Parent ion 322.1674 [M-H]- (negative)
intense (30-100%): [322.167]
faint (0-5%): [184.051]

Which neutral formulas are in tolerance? C18H21N5O (+0.2 ppm), C15H30FNOS2 (-1.9 ppm), C17H25NO5 (+4.3 ppm); 11 CHNOPSFCl formulas within 5 ppm. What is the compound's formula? C18H21N5O. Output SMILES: Cn1cc(C(=O)Nc2cccc(-c3cn[nH]c3)c2)c(C(C)(C)C)n1. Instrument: Orbitrap ID-X. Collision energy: NCE 20%.
